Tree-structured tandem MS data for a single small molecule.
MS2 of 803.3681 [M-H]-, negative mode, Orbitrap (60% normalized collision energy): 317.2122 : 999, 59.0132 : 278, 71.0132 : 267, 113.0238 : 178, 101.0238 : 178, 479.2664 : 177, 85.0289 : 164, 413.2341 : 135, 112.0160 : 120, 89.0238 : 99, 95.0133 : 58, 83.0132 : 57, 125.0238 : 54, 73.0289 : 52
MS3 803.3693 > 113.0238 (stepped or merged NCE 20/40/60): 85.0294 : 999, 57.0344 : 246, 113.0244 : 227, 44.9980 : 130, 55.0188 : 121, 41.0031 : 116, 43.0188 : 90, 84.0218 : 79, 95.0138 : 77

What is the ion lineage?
C38H59O18- -(C33H54O15)-> C5H5O3-
Formula: C38H60O18
Smiles: C=C1CC23CCC4C(C)(C(=O)O)CCCC4(C)C2CCC1(OC1OC(CO)C(O)C(OC2OC(CO)C(O)C(O)C2O)C1OC1OC(CO)C(O)C(O)C1O)C3
Name: Rebaudioside B
Main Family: Asteraceae
